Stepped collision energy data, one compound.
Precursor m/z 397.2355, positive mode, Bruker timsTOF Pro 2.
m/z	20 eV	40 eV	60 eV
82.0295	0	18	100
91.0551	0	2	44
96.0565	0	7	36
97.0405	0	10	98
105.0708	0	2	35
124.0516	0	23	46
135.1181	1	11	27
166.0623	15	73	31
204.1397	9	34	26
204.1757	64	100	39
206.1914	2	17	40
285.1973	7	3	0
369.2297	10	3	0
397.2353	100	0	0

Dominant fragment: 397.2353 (C21H29N6O2+) at low energy, 82.0295 (C4H4NO+) at high energy.
ADDUCT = [M+H]+
FRAGMENTS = 206.1914 C14H24N+, 204.1757 C14H22N+, 204.1397 C13H18NO+, 135.1181 C10H15+, 105.0708 C8H9+, 97.0405 C4H5N2O+, 82.0295 C4H4NO+
FORMULA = C21H28N6O2
SMILES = Cc1nc(Cn2cc(C(=O)N3CCC4(CC3)C3CC5CC(C3)CC4C5)nn2)no1
